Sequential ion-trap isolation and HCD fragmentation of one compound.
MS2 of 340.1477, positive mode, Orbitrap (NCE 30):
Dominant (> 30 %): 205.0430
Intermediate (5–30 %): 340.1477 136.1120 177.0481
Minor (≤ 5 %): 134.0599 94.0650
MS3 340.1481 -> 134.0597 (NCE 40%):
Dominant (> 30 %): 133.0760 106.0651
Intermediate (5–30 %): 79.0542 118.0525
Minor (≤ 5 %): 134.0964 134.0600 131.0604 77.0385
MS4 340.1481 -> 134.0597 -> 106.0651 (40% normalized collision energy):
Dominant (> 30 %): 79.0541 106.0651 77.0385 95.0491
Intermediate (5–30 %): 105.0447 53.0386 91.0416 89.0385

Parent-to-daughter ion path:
C19H22N3OS+ -(C11H14N2S)-> C8H8NO+ -(CO)-> C7H8N+
Ionization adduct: [M+H]+
Which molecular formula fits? C19H21N3OS
Candidate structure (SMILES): Cc1cccc2[nH]c(SCC(=O)N(c3ccccc3)C(C)C)nc12
